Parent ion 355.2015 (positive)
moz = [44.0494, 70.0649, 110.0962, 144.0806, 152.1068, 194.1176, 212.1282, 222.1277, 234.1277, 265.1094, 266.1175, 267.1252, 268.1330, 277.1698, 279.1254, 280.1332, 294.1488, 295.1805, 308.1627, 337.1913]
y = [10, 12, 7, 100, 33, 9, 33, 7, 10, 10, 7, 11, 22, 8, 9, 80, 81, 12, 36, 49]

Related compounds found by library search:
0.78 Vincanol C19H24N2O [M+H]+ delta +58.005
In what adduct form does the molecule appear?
[M+H]+
Monoisotopic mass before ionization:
354.1943
Candidate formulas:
C21H26N2O3 (-0.3 ppm), C12H28FN6O3P (-0.6 ppm), C14H32ClN4O2P (-2.6 ppm), C16H26F4N2O2 (+3.3 ppm); 20 CHNOPSFCl formulas within 5 ppm
Assigned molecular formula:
C21H26N2O3
Can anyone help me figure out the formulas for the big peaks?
294.1488 C19H20NO2+, 280.1332 C18H18NO2+, 144.0806 C10H10N+
NPClassifier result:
Alkaloids / Tryptophan alkaloids / Aspidosperma-Iboga hybrid type (Vinca alkaloids)
Groups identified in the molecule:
ester; alcohol; methoxy; tertiary amine; benzene ring; indole; piperidine
What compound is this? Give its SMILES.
c1cccc2c3c4n(c12)C(O)(C(=O)OC)CC1(CC)CCCN(CC3)C41
What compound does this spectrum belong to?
vincamine
Best-documented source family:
Apocynaceae
Instrument:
Orbitrap ID-X
CE:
NCE 45%
